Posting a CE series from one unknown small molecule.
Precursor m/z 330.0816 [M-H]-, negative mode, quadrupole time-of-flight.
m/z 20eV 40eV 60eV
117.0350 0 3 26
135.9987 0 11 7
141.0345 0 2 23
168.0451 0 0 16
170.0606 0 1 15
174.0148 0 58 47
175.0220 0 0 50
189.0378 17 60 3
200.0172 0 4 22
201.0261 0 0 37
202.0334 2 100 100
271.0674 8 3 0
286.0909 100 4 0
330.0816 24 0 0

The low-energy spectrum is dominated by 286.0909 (C16H16NO2S-), the high-energy spectrum by 202.0334 (C11H8NOS-).
1. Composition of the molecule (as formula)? C17H17NO4S
2. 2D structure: COc1ccc(-c2ccc(CNC(=O)C3(C(=O)O)CC3)s2)cc1
